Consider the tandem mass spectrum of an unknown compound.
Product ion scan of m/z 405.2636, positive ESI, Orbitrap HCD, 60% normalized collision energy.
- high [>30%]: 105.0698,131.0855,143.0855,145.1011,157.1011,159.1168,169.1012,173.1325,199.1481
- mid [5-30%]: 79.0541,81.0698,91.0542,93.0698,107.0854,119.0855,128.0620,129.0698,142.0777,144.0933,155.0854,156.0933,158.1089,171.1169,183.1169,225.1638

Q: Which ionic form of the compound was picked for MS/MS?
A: [M+H]+
Q: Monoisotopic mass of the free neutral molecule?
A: 404.2563
Q: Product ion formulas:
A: 173.1325 C13H17+; 169.1012 C13H13+; 145.1011 C11H13+; 143.0855 C11H11+; 131.0855 C10H11+
Q: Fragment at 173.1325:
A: C13H17+
Q: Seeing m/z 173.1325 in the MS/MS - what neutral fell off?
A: C11H20O5
Q: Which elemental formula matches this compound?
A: C24H36O5
Q: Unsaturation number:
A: 7
Q: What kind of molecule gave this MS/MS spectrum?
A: Lactones / Delta valerolactones
Q: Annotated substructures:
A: ester, lactone, alcohol
Q: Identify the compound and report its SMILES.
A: CCC(C)C(=O)OC1CC(C)C=C2C=CC(C)C(CCC3CC(O)CC(=O)O3)C21
Q: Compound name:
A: lovastatin
Q: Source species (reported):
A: Aspergillus terreus, Monascus ruber, Monascus purpureus and others
